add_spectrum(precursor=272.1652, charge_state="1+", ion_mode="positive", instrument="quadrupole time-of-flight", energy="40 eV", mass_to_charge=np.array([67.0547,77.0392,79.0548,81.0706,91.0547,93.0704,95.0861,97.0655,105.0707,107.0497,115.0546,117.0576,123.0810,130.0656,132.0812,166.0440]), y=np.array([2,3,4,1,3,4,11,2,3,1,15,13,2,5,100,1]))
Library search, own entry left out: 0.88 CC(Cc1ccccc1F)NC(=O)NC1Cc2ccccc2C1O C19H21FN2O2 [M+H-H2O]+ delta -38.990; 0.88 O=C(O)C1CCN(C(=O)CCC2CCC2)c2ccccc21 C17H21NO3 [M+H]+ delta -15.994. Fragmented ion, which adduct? [M+H-NH3]+. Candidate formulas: C17H24N2O2 (+2.4 ppm), C15H29O3P (-3.3 ppm), C7H22F2N8O2 (+3.8 ppm), C12H25ClN6 (+5.4 ppm); 10 CHNOPSFCl formulas within 10 ppm. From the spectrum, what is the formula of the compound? C17H24N2O2. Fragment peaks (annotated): 132.0812 C9H10N+, 130.0656 C9H8N+, 117.0576 C8H7N+, 115.0546 C9H7+, 105.0707 C8H9+, 95.0861 C7H11+, 93.0704 C7H9+, 79.0548 C6H7+. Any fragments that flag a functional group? 91.0547 = benzyl/tropylium, 77.0392 = phenyl. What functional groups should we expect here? amide; primary amine; benzene ring. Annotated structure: NC1c2ccccc2CC1NC(=O)CCC1CCOCC1. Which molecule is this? N-[(1R,2R)-1-amino-2,3-dihydro-1H-inden-2-yl]-3-(oxan-4-yl)propanamide.
